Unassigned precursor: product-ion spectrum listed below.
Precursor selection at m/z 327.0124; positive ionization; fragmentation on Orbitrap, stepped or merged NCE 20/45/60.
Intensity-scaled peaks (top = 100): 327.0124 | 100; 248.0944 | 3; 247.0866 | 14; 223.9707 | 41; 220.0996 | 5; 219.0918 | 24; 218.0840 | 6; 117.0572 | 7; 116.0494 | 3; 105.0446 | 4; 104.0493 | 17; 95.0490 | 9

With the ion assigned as [M+H]+, the free molecule has mass 327.0124 - 1.0073 = 326.0051.
Allowing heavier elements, C16H11BrN2O fits at -1.1 ppm (RDBE 12).
How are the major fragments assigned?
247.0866 C16H11N2O+, loss of hydrogen bromide (BrH)
220.0996 C15H12N2+, loss of CBrO
219.0918 C15H11N2+, loss of CHBrO
218.0840 C15H10N2+, loss of CH2BrO
Matched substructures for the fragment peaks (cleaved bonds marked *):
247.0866 *c1cc(-c2ccccn2)cn(-c2ccccc2)c1=O
Identified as O=c1c(Br)cc(-c2ccccn2)cn1-c1ccccc1 (molecular formula C16H11BrN2O).
